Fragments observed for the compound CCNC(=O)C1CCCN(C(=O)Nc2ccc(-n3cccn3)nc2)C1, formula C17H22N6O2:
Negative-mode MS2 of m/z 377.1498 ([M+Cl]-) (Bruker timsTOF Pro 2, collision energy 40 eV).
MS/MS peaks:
LARGE [>30%]:
155.1190
MEDIUM [5-30%]:
86.0610 / 159.0679
SMALL [<5%]:
110.0608
CCS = 271.8
